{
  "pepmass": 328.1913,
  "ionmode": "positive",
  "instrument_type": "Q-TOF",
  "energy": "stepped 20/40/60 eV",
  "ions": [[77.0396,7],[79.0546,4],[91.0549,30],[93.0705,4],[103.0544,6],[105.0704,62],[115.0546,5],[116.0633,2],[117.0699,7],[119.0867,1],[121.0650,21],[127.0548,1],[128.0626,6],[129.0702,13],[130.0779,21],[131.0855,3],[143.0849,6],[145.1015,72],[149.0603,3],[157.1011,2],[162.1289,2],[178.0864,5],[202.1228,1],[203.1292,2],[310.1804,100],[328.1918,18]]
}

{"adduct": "[M+H]+", "neutral_mass": "327.1834", "precursor_ion": "C20H26NO3+", "fragments": "310.1804 C20H24NO2+; 145.1015 C11H13+; 105.0704 C8H9+", "neutral_losses": "H2O (water) to 310.1804", "diagnostic_ions": "91.0549 = benzyl/tropylium; 77.0396 = phenyl", "formula": "C20H25NO3", "rdbe": "9", "groups": "amide, alcohol, benzene ring", "smiles": "c1(C)ccc(CC(CO)CNC(=O)COc2cccc(C)c2)cc1", "name": "N-{3-hydroxy-2-[(4-methylphenyl)methyl]propyl}-2-(3-methylphenoxy)acetamide"}
